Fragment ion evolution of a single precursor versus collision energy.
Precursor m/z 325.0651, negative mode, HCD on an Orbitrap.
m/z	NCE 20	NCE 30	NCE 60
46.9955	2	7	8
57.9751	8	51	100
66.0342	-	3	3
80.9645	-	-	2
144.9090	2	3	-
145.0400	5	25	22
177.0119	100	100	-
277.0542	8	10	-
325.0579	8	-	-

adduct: [M-H]-
fragments: 145.0400 C8H5N2O-
formula: C17H14N2O3S
smiles: Cc1ccc(O)c(C(=O)CSc2nnc(-c3ccccc3)o2)c1
